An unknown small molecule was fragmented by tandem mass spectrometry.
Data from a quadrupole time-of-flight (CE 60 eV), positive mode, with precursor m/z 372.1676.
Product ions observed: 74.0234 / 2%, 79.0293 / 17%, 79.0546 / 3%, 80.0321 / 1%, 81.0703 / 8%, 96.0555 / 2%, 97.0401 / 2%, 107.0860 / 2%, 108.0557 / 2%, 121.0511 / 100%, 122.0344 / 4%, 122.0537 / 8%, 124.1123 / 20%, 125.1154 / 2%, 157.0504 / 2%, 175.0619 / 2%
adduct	[M+H]+
neutral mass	371.1594
precursor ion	C18H22N5O4+
fragments	124.1123 C8H14N+; 121.0511 C5H5N4+; 79.0293 C4H3N2+
formula	C18H21N5O4
smiles	O=C(O)C1CC2CCCCC2N1C(=O)CCc1nc(-c2ncccn2)no1
